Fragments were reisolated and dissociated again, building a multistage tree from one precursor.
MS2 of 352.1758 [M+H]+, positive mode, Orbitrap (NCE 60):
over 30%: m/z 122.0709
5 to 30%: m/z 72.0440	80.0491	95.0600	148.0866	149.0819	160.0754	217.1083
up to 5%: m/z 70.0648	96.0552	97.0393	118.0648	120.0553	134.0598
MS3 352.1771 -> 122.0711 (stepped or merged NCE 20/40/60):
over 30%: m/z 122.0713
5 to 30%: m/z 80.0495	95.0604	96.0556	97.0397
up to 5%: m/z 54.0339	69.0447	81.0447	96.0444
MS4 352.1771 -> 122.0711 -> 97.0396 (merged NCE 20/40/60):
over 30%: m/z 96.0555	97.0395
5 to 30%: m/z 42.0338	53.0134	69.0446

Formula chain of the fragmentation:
C19H22N5O2+ -(C13H14N2O2)-> C6H8N3+
Composition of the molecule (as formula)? C19H21N5O2. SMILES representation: Cc1cccc(N2C(=O)CC(N3CCN(c4ncccn4)CC3)C2=O)c1.
